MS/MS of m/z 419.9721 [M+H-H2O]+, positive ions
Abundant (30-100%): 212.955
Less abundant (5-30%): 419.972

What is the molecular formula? C18H16BrNO3S2. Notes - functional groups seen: amide, alcohol, methoxy, benzene ring, thiophene, aryl bromide. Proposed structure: COc1ccc(Br)c(C(=O)NCC(O)(c2ccsc2)c2cccs2)c1. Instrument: Orbitrap ID-X. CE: NCE 20%.
